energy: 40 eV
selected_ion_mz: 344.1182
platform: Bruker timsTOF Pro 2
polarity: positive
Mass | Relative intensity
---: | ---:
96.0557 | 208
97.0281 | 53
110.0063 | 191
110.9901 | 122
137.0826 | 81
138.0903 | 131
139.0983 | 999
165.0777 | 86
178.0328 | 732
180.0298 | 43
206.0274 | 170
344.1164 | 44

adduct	[M+H]+
formula	C16H17N5O2S
smiles	Cc1oc(-c2ccsc2)nc1CC(=O)N1CCn2c(C)nnc2C1
